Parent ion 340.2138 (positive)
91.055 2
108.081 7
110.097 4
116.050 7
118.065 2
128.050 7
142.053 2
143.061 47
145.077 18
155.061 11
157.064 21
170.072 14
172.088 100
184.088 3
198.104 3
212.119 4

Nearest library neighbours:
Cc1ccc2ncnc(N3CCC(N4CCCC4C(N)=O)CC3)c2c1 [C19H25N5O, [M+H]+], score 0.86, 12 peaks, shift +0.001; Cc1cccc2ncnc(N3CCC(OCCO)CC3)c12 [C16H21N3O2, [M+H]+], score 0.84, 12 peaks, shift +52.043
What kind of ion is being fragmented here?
[M+H]+
So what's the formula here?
C19H25N5O
Assign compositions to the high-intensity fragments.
172.088 C10H10N3+; 170.072 C10H8N3+; 155.061 C10H7N2+; 145.077 C9H9N2+; 143.061 C9H7N2+; 128.050 C9H6N+; 110.097 C7H12N+; 108.081 C7H10N+
Structure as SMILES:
N1(C2CCN(c3ncnc4cccc(C)c34)CC2)CCCC1C(N)=O
Name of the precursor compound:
1-[1-(5-methylquinazolin-4-yl)piperidin-4-yl]pyrrolidine-2-carboxamide
Which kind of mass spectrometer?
Bruker timsTOF Pro 2
Which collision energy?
60 eV
CCS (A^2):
182.0
